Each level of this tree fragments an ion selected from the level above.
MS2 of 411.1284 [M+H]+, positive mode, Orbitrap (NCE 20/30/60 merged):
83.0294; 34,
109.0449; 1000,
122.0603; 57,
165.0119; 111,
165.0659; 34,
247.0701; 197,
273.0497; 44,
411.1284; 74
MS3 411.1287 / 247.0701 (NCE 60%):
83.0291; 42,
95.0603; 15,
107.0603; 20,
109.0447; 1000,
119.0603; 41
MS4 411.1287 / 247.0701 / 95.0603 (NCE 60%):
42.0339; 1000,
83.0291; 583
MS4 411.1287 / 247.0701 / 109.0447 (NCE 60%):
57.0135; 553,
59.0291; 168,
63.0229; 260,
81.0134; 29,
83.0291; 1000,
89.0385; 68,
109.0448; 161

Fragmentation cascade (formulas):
C21H20FN4O2S+, minus C8H8N2O2 gives C13H12FN2S+, minus C6H6N2S gives C7H6F+
FORMULA: C21H19FN4O2S
SMILES: Cc1nn(Cc2ccc(F)cc2)c2sc(C(=O)NCCc3ccc(=O)[nH]c3)cc12
